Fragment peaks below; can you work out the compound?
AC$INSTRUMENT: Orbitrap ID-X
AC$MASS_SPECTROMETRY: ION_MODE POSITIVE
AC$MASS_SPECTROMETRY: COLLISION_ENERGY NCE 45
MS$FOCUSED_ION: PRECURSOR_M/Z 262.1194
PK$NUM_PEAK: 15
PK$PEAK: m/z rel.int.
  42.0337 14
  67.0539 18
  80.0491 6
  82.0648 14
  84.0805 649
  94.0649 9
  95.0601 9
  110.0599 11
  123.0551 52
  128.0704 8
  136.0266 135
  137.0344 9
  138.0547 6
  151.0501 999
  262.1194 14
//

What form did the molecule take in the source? [M+H]+
What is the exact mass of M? 261.1113
List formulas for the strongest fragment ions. 151.0501 C7H7N2O2+; 136.0266 C6H4N2O2+; 123.0551 C6H7N2O+; 84.0805 C5H10N+
Best-fit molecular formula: C13H15N3O3
Translate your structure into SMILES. c1ccc(N2C(=O)N3CCCC3(C)C2=O)c(OC)n1
